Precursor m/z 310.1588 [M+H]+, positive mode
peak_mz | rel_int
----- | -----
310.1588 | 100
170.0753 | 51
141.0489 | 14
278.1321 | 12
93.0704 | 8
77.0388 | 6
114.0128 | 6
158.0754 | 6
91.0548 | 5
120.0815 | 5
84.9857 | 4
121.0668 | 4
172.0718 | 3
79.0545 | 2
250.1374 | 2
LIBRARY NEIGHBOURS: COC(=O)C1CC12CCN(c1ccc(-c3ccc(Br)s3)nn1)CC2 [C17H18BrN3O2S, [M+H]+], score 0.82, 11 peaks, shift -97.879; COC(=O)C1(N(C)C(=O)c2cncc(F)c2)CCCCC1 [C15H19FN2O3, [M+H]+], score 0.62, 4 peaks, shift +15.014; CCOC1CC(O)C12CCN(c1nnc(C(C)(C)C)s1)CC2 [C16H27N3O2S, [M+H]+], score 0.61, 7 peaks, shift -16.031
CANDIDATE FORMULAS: C15H23N3O2S (+1.4 ppm), C14H28ClNO2S (-4.5 ppm), C8H20FN9OS (+6.4 ppm); 26 CHNOPSFCl formulas within 10 ppm
FORMULA: C15H23N3O2S
PRECURSOR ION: C15H24N3O2S+
FRAGMENTS: 278.1321 C14H20N3OS+, 170.0753 C7H12N3S+, 158.0754 C6H12N3S+, 141.0489 C6H9N2S+, 114.0128 C3H4N3S+, 93.0704 C7H9+, 91.0548 C7H7+, 77.0388 C6H5+
NAME: methyl 6-(5-tert-butyl-1,3,4-thiadiazol-2-yl)-6-azaspiro[2.5]octane-1-carboxylate
SMILES: COC(=O)C1CC12CCN(c1nnc(C(C)(C)C)s1)CC2
INSTRUMENT: Bruker timsTOF Pro 2
COLLISION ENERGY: 20/40/60 eV combined
CCS: 177.3
